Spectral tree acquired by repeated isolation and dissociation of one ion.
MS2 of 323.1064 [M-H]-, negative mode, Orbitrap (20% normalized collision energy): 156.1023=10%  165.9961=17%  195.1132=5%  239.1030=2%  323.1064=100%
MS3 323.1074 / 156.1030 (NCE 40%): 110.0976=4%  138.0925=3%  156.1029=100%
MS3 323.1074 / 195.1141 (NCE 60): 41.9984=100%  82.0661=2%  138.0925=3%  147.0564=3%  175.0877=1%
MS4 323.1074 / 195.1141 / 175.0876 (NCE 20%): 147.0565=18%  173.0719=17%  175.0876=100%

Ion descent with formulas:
C15H19N2O4S-, minus C7H5NO2S gives C8H14NO2-
C15H19N2O4S-, minus C5H4O2S gives C10H15N2O2-, minus H4O gives C10H11N2O-
Which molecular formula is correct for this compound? C15H20N2O4S
Give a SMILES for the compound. O=C(O)CCC1CCCN(C(=O)CNC(=O)c2cccs2)C1
